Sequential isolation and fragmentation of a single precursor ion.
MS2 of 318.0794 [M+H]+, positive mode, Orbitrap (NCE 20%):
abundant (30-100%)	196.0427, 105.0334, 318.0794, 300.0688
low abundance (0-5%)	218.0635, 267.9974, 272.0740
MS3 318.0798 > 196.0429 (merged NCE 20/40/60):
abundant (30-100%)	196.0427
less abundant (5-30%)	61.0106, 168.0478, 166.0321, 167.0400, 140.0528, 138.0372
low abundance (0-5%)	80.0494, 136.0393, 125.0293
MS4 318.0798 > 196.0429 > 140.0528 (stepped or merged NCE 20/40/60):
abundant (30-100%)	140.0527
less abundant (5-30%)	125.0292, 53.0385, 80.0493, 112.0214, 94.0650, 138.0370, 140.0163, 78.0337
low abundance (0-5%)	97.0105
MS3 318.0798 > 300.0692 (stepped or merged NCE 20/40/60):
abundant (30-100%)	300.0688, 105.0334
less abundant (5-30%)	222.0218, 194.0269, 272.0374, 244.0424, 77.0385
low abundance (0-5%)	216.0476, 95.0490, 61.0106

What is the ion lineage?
C16H16NO4S+ -(C7H6O2)-> C9H10NO2S+ -(C2O2)-> C7H10NS+
C16H16NO4S+ -(H2O)-> C16H14NO3S+
- MolecularFormula: C16H15NO4S
- What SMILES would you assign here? O=C(O)CC1CC(C(=O)c2ccccc2)=C2SCCN2C1=O
